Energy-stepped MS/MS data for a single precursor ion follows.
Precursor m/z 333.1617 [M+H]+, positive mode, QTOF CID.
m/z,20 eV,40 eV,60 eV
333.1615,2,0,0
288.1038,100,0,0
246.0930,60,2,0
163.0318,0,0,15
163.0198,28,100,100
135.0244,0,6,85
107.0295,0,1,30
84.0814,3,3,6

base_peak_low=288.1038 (C16H15FNO3+); base_peak_high=163.0198 (C9H4FO2+)
Which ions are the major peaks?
288.1038 C16H15FNO3+; 246.0930 C14H13FNO2+; 163.0198 C9H4FO2+; 135.0244 C8H4FO+; 107.0295 C7H4F+
Formula:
C18H21FN2O3
Write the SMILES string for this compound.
CCNC(=O)CC1CCCCN1C(=O)c1ccc(F)c2occc12
Identify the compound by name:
N-ethyl-2-[1-(7-fluoro-1-benzofuran-4-carbonyl)piperidin-2-yl]acetamide
